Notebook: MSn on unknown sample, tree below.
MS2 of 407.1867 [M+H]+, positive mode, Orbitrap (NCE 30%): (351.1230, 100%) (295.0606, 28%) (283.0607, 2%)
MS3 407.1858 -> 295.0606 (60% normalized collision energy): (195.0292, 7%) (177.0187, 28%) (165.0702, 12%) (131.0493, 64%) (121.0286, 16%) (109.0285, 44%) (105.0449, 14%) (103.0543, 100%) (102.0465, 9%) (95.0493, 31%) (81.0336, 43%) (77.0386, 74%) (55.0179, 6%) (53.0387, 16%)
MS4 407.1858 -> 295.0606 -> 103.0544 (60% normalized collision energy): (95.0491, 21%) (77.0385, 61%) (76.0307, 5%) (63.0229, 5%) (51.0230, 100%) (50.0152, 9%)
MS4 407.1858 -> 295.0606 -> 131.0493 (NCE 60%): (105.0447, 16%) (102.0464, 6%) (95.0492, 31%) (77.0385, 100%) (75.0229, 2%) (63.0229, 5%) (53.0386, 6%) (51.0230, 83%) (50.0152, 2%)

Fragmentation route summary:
C25H27O5+ -(C8H16)-> C17H11O5+
formula: C25H26O5
np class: Shikimates and Phenylpropanoids > Isoflavonoids
smiles: CC(C)=CCc1cc(-c2coc3c(CC=C(C)C)c(O)cc(O)c3c2=O)ccc1O
name: isolupalbigenin
reported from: Lupinus luteus, Ulex parviflorus, Ulex airensis, among others
